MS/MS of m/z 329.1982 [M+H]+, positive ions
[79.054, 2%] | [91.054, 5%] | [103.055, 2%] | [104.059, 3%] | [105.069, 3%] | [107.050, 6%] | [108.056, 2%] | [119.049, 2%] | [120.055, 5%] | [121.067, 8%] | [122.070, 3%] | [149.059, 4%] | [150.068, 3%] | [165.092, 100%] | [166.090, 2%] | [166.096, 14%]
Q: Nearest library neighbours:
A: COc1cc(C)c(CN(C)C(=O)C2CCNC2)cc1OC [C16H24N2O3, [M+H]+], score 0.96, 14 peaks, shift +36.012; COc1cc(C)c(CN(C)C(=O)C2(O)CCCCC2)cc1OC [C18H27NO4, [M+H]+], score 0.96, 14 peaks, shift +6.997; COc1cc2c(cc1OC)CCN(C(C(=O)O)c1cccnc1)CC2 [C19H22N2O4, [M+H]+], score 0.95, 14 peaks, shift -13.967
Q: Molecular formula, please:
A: C18H24N4O2
Q: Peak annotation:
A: 165.092 C10H13O2+; 121.067 C8H9O+; 107.050 C7H7O+
Q: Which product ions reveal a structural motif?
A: 121.067 = methoxybenzyl, 107.050 = hydroxybenzyl, 91.054 = benzyl/tropylium
Q: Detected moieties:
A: methoxy, tertiary amine, benzene ring, piperazine
Q: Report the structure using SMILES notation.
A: COc1cc(C)c(CN2CCN(c3cnccn3)CC2)cc1OC
Q: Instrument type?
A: Bruker timsTOF Pro 2
Q: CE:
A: 20/40/60 eV combined
Q: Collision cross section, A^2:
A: 265.0
